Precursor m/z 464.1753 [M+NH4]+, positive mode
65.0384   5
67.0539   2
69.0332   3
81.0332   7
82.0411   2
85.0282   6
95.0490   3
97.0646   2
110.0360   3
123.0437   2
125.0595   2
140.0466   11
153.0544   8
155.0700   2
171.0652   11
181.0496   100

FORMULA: C19H26O12
CLASS: Phenylpropanoids and polyketides > Tannins > Hydrolyzable tannins
GROUPS: carboxylic acid, ester, phenol, alcohol, methoxy, glycoside, benzene ring
SMILES: COc1cc(C(=O)OCC2OC(OC(C)(C)C(=O)O)C(O)C(O)C2O)cc(OC)c1O
INSTRUMENT: Orbitrap ID-X
COLLISION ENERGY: NCE 60
